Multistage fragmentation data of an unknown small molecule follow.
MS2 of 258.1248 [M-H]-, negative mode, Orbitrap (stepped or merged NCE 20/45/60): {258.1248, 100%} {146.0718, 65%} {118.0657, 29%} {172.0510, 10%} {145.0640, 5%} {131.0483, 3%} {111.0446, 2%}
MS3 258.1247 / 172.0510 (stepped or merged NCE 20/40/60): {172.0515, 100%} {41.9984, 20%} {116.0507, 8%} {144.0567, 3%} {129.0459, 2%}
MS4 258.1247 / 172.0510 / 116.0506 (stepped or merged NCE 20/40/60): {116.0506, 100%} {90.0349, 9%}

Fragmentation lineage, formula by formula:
C14H16N3O2-, minus C5H10O gives C9H6N3O-, minus CN2O gives C8H6N-
FORMULA	C14H17N3O2
NAME	N-(3-methyl-1H-indazol-6-yl)oxane-4-carboxamide
SMILES	Cc1[nH]nc2cc(NC(=O)C3CCOCC3)ccc12
